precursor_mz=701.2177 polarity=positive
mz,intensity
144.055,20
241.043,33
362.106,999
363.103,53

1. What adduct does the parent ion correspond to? [2M+Na]+
2. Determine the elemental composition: C17H17N5OS
3. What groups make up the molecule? thioether, benzene ring, pyrimidine
4. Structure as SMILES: C1CC1c1n[nH]c(CSc2nc(=O)c(C)c(-c3ccccc3)[nH]2)n1
5. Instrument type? Bruker timsTOF Pro 2
6. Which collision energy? 20/40/60 eV combined
7. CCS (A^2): 277.6
